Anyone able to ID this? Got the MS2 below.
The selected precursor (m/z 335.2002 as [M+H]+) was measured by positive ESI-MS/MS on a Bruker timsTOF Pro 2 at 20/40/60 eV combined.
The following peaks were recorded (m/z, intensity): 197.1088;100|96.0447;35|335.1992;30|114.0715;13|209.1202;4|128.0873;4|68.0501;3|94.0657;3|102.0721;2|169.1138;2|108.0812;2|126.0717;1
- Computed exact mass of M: 334.1917
- formula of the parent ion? C16H24FN6O+
- Major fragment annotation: 209.1202 C10H14FN4+, 197.1088 C10H14FN2O+, 128.0873 C7H11FN+, 114.0715 C6H9FN+, 96.0447 C5H6NO+, 68.0501 C4H6N+
- What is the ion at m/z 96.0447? C5H6NO+
- Neutral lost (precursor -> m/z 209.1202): C6H10N2O
- Which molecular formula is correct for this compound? C16H23FN6O
- Double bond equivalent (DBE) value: 8
- Groups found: tertiary amine, aniline nitrogen, pyrrolidine, pyrimidine
- Putative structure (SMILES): Cc1cc(CN2CC(F)CC2CN(C)Cc2nccc(N)n2)on1
